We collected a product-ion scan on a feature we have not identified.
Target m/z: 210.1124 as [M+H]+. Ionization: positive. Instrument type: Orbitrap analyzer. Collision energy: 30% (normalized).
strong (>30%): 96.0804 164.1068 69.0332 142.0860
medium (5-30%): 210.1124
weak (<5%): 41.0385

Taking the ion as [M+H]+, the neutral mass is 210.1124 - 1.0073 = 209.1051 Da.
4 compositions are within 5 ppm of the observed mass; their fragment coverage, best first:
C11H15NO3 -0.3 ppm, 100%
C9H17F2NS +0.7 ppm, 35%
C5H16N5O2P +4.6 ppm, 23%
The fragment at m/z 164.1068 argues against C9H17F2NS, since only C11H15NO3 gives a fit, namely C10H14NO+.
Selected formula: C11H15NO3 (error -0.3 ppm, RDBE 5).
Taking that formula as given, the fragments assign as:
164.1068 C10H14NO+, loss of formic acid (or H2O + CO) (CH2O2)
142.0860 C7H12NO2+, loss of C4H4O
96.0804 C6H10N+, loss of C5H6O3
69.0332 C4H5O+, loss of C7H11NO2
Final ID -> O=C(O)C1C2CCC(C2)N1C(=O)C1CC1 | C11H15NO3
